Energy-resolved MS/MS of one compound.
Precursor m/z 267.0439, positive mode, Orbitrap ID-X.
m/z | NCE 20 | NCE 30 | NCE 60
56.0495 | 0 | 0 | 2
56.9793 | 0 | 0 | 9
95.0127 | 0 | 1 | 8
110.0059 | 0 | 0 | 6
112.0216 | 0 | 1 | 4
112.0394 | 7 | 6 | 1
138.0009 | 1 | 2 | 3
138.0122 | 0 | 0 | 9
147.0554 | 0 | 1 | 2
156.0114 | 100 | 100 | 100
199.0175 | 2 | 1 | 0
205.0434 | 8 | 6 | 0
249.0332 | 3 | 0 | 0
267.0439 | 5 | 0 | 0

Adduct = [M+H]+
Formula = C11H10N2O4S
Smiles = O=C(O)c1csc(CCNC(=O)c2ccco2)n1
